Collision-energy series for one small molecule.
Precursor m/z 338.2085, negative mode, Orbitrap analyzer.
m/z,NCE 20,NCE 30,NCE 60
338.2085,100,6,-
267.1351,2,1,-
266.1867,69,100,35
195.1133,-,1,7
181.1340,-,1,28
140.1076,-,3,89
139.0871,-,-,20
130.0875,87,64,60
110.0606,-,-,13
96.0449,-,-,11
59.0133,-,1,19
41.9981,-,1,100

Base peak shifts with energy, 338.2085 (C17H28N3O4-) first, then 41.9981 (CNO-) at the top of the ramp.
{"adduct": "[M-H]-", "formula": "C17H29N3O4", "smiles": "O=C(C1CCCN(C(=O)N2CCCC2)C1)N(CCC(=O)O)C(C)C"}
